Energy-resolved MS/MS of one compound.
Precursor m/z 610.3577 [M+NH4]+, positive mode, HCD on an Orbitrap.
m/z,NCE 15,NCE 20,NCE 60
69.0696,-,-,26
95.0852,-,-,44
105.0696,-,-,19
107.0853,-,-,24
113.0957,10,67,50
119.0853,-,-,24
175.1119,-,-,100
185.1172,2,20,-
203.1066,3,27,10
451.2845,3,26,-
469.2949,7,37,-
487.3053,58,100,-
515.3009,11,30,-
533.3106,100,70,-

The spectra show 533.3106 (C30H45O8+) as the strongest signal at low energy, with 175.1119 (C12H15O+) taking its place at high energy.
- Determine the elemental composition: C32H48O10
- Compound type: Lipids and lipid-like molecules > Prenol lipids > Triterpenoids
- Any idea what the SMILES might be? CC(=O)OC(C)(C)CCC(=O)C(C)(O)C1C(O)CC2(C)C3CC=C(C(C)(C)C(=O)O)C(CC(=O)O)C3(C)C(=O)CC12C
- Name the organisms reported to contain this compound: Trichosanthes cucumeroides
